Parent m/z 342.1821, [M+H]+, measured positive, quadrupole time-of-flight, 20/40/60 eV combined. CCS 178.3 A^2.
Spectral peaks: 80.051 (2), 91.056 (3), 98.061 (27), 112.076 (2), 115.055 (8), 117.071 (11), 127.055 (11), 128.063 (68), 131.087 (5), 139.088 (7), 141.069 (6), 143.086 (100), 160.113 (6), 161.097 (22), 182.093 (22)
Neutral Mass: 341.1739
Formula: C19H23N3O3
Smiles: Cc1noc(C2CC2)c1NC(=O)NC1(CO)CCCc2ccccc21
Name: 3-(5-cyclopropyl-3-methyl-1,2-oxazol-4-yl)-1-[1-(hydroxymethyl)-1,2,3,4-tetrahydronaphthalen-1-yl]urea
